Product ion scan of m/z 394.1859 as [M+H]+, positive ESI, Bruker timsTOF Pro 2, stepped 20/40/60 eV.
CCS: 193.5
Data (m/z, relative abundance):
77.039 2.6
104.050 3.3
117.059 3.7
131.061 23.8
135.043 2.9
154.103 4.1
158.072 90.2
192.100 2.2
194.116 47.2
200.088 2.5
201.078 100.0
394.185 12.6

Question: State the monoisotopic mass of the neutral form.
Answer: 393.1776
Question: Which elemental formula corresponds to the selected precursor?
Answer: C19H23F3N5O+
Question: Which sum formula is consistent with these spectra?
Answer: C19H22F3N5O
Question: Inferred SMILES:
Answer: O=C(NCc1ncnn1-c1ccccc1)N1CCC(C(F)(F)F)C2(CCC2)C1
